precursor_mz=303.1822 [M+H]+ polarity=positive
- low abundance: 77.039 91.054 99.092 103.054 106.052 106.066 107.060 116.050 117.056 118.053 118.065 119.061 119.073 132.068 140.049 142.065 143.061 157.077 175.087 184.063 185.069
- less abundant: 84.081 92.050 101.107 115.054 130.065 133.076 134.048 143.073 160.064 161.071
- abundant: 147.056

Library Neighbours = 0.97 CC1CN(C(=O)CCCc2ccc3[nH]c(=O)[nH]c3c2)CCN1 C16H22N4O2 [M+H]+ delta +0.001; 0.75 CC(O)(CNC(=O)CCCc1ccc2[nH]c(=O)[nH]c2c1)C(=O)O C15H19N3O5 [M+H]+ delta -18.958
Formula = C16H22N4O2
Fragments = 161.071 C9H9N2O+, 147.056 C8H7N2O+, 134.048 C7H6N2O+, 101.107 C5H13N2+, 92.050 C6H6N+
Smiles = CC1CNCCN1C(=O)CCCc1ccc2[nH]c(=O)[nH]c2c1
Instrument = Bruker timsTOF Pro 2
Collision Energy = 60 eV
Ccs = 174.4
